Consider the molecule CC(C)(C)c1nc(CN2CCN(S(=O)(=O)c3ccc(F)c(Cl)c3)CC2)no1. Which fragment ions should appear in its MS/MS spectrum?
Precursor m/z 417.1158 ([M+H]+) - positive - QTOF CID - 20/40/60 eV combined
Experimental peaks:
291.0372 100 C11H13ClFN2O2S+
97.0763 31 C5H9N2+
417.1167 17 C17H23ClFN4O3S+
83.0605 7 C4H7N2+
70.0655 3 C4H8N+
68.0499 3 C4H6N+
82.0527 2 C4H6N2+
128.9904 2 C6H3ClF+
